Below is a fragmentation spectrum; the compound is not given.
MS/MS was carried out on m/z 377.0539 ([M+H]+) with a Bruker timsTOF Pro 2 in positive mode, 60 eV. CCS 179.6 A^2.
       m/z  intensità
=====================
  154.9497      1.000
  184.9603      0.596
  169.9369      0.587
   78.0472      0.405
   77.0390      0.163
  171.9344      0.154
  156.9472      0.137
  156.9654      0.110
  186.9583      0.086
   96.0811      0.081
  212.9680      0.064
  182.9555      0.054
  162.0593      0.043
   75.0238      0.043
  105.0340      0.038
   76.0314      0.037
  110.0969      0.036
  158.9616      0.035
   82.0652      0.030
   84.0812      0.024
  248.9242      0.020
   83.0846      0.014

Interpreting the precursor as [M+H]+ gives M = 377.0539 - 1.0073, i.e. 376.0466 Da.
Elemental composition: C14H21BrN2O3S, +2.7 ppm, RDBE 5.
Going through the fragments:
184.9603 C7H6BrO+, loss of C7H16N2O2S
169.9369 C6H3BrO+, loss of C8H19N2O2S
162.0593 C6H12NO2S+, loss of C8H10BrNO
156.9654 C6H6Br+, loss of C8H16N2O3S
154.9497 C6H4Br+, loss of C8H18N2O3S
96.0811 C6H10N+, loss of C8H12BrNO3S
78.0472 C6H6+, loss of C8H16BrN2O3S
77.0390 C6H5+, loss of C8H17BrN2O3S; phenyl
75.0238 C6H3+, loss of C8H19BrN2O3S
What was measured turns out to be COc1cc(S(=O)(=O)N2CCCC(C(C)N)C2)ccc1Br, i.e. C14H21BrN2O3S.
